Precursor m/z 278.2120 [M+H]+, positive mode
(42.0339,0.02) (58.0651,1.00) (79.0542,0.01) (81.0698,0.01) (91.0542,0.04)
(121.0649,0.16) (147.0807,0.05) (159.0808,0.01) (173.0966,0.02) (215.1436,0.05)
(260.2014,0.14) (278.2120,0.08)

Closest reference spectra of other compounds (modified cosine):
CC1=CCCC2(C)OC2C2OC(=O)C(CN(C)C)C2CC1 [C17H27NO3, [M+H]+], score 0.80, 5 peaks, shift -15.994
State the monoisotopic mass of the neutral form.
277.2042
Molecular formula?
C17H27NO2
Into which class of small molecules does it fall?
Phenol ethers / Anisoles
Molecular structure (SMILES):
c1(OC)ccc(C(CN(C)C)C2(O)CCCCC2)cc1
Which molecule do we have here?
venlafaxine
Instrument:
Orbitrap ID-X
Energy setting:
merged NCE 20/30/60
